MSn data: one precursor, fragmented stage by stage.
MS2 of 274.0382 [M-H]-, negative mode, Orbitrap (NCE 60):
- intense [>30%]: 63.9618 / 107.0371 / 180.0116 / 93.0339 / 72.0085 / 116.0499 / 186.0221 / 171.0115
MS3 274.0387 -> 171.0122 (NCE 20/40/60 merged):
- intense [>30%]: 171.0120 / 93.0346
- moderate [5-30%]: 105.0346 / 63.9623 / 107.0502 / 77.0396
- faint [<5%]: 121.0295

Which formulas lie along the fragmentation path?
C10H12NO6S- -(C3H5NO3)-> C7H7O3S-
{"formula": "C10H13NO6S", "smiles": "COc1ccccc1S(=O)(=O)NC(CO)C(=O)O", "name": "(2R)-3-hydroxy-2-(2-methoxybenzenesulfonamido)propanoic acid"}
